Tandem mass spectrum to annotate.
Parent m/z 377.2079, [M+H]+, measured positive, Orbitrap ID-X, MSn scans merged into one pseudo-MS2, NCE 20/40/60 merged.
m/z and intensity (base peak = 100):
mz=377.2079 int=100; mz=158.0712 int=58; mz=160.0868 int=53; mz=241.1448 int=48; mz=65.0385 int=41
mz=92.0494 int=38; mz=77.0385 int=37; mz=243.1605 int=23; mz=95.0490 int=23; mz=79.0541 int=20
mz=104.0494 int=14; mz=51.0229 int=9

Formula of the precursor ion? C21H25N6O+. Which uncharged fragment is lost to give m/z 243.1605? C7H6N2O. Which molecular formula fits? C21H24N6O. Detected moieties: amide, pyridine, piperidine, pyrimidine. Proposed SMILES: Cc1cc(C)c2c(N3CCCCC3)nc(C(=O)NCc3cccnc3)nc2n1. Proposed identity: 5,7-DIMETHYL-4-(PIPERIDIN-1-YL)-N-[(PYRIDIN-3-YL)METHYL]PYRIDO[2,3-D]PYRIMIDINE-2-CARBOXAMIDE.
